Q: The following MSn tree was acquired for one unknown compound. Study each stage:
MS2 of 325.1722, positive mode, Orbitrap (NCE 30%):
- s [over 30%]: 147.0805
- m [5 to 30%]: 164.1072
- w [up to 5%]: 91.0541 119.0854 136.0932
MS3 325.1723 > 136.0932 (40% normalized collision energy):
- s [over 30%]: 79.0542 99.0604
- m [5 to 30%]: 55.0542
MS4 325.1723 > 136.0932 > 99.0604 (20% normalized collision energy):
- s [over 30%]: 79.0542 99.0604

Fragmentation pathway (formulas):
C17H23F2N2O2+ -(C11H11NO2)-> C6H12F2N+ -(FH4N)-> C6H8F+
Adduct: [M+H]+
Formula: C17H22F2N2O2
Smiles: O=C(NCC1CCOc2ccccc21)NC1CCC(F)(F)CC1
